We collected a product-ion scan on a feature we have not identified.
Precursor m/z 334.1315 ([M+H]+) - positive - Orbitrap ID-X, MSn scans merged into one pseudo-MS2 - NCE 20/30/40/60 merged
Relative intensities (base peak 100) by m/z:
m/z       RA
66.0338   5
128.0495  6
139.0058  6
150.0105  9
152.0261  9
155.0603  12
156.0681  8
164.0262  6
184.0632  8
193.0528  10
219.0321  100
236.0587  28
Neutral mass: 333.1244. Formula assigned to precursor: C17H21ClN3O2+. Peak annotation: 236.0587 C11H11ClN3O+, 219.0321 C11H8ClN2O+, 193.0528 C10H10ClN2+, 156.0681 C10H8N2+, 155.0603 C10H7N2+, 66.0338 C4H4N+. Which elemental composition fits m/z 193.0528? C10H10ClN2+. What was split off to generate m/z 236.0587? C6H10O. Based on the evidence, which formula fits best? C17H20ClN3O2. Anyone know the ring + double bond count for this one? 9. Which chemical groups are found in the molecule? amide; benzene ring; pyrazole; aryl chloride. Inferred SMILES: Cc1c(C(=O)NC2(C)CCOCC2)cnn1-c1ccccc1Cl.
